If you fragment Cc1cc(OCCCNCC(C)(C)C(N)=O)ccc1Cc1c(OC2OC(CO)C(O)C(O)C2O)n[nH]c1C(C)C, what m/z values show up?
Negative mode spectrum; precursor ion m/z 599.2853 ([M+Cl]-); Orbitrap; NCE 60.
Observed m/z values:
     peak_mz    Rel. Int.   assignment
--------------------------------------
    107.0496           38       C7H7O-
    121.0653          100       C8H9O-
    124.0638           53
    125.0715           99     C6H9N2O-
    137.0716           42     C7H9N2O-
    229.0977           52
    314.1854           51
    401.2539           68
